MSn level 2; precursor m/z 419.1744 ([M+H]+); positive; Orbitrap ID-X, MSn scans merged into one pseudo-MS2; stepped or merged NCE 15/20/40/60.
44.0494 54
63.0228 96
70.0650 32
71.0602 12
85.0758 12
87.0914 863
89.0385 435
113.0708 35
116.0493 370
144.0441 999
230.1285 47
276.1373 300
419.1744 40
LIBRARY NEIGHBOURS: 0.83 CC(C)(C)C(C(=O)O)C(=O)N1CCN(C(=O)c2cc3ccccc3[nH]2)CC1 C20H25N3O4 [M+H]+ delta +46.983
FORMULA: C20H26N4O4S
FRAGMENTS: 276.1373 C11H22N3O3S+, 230.1285 C13H16N3O+, 144.0441 C9H6NO+, 116.0493 C8H6N+, 113.0708 C5H9N2O+, 87.0914 C4H11N2+, 70.0650 C4H8N+, 44.0494 C2H6N+
SMILES: COC(=O)C(CCSC)NC(=O)N1CCN(C(=O)c2c[nH]c3ccccc23)CC1
